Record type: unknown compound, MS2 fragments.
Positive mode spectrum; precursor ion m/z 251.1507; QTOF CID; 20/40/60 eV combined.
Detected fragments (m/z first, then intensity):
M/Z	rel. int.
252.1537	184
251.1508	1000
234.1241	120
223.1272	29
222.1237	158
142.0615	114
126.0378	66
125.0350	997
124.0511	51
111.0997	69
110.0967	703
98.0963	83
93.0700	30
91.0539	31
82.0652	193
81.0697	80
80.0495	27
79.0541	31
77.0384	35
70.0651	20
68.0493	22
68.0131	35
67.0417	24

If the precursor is [M+H]+, then M = 251.1507 - 1.0073 = 250.1434 Da.
Against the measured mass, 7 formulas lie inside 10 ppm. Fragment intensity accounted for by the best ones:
C12H18N4O2 +1.8 ppm, 88%
C9H19FN4O3 -2.8 ppm, 37%
C7H19ClN8 +5.2 ppm, 47%
The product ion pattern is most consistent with C12H18N4O2 (mass error +1.8 ppm, RDBE 6).
Proposed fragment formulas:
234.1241 C12H16N3O2+, loss of ammonia (H3N)
222.1237 C11H16N3O2+, loss of CH3N
142.0615 C5H8N3O2+, loss of C7H11N
125.0350 C5H5N2O2+, loss of C7H14N2
124.0511 C5H6N3O+, loss of C7H13NO
110.0967 C7H12N+, loss of C5H7N3O2
98.0963 C6H12N+, loss of C6H7N3O2
82.0652 C5H8N+, loss of C7H11N3O2
81.0697 C6H9+, loss of C6H10N4O2
Portions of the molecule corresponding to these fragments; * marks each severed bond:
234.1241 *CCC(NC(=O)c1cc(O)n(C)n1)C1(*)CCC1
222.1237 *CC(NC(=O)c1cc(O)n(C)n1)C1(*)CCC1
142.0615 *NC(=O)c1cc(O)n(C)n1
125.0350 *C(=O)c1cc(O)n(C)n1
In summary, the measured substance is Cn1nc(C(=O)NC2CCNC23CCC3)cc1O, of composition C12H18N4O2.
